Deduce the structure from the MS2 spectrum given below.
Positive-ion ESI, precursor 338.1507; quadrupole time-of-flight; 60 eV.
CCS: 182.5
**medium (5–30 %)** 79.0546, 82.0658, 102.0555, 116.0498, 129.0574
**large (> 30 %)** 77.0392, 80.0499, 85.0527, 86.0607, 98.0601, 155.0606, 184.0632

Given [M+H]+, one obtains M = 338.1507 - 1.0073 = 337.1434 Da.
The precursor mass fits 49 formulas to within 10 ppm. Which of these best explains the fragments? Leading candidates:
C12H19N9OS +0.3 ppm, 100%
C16H20FN3O4 -1.1 ppm, 100%
C19H19N3O3 +2.3 ppm, 100%
C13H20N7O2P +5.4 ppm, 100%
C12H16FN9O2 +6.9 ppm, 100%
Result: C19H19N3O3 (+2.3 ppm, RDBE 12). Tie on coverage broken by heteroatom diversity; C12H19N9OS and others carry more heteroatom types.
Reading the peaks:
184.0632 C11H8N2O+, loss of C8H12NO2
155.0606 C10H7N2+, loss of C9H13NO3
98.0601 C5H8NO+, loss of C14H12N2O2
85.0527 C4H7NO+, loss of C15H13N2O2
77.0392 C6H5+, loss of C13H15N3O3; phenyl
Suggested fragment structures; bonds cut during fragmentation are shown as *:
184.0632 *Cn1cc(C#N)c(=O)c2ccccc21
85.0527 *C1COCCN1*
Output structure N#Cc1cn(CC(=O)N2CCOCC2C2CC2)c2ccccc2c1=O, formula C19H19N3O3.
